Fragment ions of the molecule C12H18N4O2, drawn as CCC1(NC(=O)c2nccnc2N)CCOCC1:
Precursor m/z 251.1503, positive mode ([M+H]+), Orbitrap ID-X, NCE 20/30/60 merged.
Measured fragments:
Ion m/z	55.0540	67.0288	94.0396	112.0502	113.0957	139.0611	140.0450	251.1504
Abund	12	17	61	49	16	100	72	52
